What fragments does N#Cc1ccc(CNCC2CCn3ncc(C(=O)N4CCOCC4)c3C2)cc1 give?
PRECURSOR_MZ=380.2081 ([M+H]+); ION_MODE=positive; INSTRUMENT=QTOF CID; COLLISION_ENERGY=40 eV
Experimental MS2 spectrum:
<masses>116.0505 121.0771 135.0929 145.0772 161.0720 163.0877 265.1458 293.1404</masses>
<heights>0.543 0.380 0.315 0.482 0.783 0.284 1.000 0.950</heights>
<ion>"C8H6N+" "C7H9N2+" "C8H11N2+" "C9H9N2+" "C9H9N2O+" "C9H11N2O+" "C16H17N4+" "C17H17N4O+"</ion>
Collision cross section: 195.2
